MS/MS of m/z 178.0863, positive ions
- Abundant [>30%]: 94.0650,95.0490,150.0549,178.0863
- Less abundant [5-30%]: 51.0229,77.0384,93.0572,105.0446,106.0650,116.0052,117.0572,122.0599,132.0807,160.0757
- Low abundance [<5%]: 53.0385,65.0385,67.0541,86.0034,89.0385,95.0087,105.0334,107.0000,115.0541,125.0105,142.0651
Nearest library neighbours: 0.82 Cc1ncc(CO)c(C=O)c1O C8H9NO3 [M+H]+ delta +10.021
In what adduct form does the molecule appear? [M+H]+
Which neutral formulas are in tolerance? C10H11NO2 (+0.3 ppm)
Give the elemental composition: C10H11NO2
Ion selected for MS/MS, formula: C10H12NO2+
Main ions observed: 160.0757 C10H10NO+, 150.0549 C8H8NO2+, 95.0490 C6H7O+, 94.0650 C6H8N+, 77.0384 C6H5+
Predicted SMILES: O=C(O)c1cccc2c1CCCN2
Instrument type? Orbitrap ID-X, MSn scans merged into one pseudo-MS2
Which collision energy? NCE 20/30/40/45/60 merged
